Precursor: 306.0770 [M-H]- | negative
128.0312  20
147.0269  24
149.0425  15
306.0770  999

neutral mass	307.0842
candidate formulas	C16H15F2NOS (+0.1 ppm), C19H14FNS (+3.8 ppm), C19H9N5 (-4.9 ppm), C8H15Cl2N9 (+5.0 ppm); 29 CHNOPSFCl formulas within 5 ppm
formula	C16H15F2NOS
rdbe	9
groups	amide; benzene ring; thiophene; aryl fluoride
smiles	O=C(Nc1ccc(F)c(F)c1)C1(c2cccs2)CCCC1
instrument	Orbitrap ID-X
collision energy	NCE 20%
